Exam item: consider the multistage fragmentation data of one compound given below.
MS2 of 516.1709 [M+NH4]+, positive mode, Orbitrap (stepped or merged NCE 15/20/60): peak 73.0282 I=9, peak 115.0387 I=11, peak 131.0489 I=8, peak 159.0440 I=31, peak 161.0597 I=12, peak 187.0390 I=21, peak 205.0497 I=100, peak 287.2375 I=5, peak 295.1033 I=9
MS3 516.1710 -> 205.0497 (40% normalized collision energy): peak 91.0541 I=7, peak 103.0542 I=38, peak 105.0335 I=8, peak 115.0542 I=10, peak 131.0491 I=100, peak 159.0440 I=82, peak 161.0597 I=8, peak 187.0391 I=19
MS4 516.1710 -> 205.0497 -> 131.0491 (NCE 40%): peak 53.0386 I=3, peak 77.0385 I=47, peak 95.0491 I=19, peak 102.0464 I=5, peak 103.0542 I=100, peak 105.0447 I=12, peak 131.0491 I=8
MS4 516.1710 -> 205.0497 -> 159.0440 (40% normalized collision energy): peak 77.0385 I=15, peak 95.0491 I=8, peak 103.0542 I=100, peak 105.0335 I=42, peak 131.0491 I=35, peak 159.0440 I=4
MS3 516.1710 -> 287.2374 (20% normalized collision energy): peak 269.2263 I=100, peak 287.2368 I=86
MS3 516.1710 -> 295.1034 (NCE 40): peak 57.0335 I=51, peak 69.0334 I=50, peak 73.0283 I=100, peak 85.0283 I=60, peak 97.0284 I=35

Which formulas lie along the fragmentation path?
C22H30NO13+ -(C11H21NO9)-> C11H9O4+ -(C2H2O3)-> C9H7O+
C22H30NO13+ -(C11H21NO9)-> C11H9O4+ -(CH2O2)-> C10H7O2+
C22H30NO13+ -(C11H11NO4)-> C11H19O9+
Best-fit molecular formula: C22H26O13. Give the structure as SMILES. O=C(O)c1cc(OC2OC(COC3OCC(O)C(O)C3O)C(O)C(O)C2O)c2ccccc2c1O.
